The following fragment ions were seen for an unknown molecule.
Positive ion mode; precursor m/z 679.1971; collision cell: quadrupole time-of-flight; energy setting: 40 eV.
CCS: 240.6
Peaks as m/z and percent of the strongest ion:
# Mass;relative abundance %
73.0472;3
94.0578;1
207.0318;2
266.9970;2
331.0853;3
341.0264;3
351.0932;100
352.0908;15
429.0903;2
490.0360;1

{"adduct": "[2M+Na]+", "neutral_mass": "328.1035", "precursor_ion": "C30H30F6N4NaO6+", "formula": "C15H15F3N2O3", "rdbe": "8", "groups": "amide, lactam, benzene ring, pyrrolidine, aryl fluoride", "smiles": "O=C1CC2CCC(CN1)N2C(=O)c1cc(OC(F)F)ccc1F"}
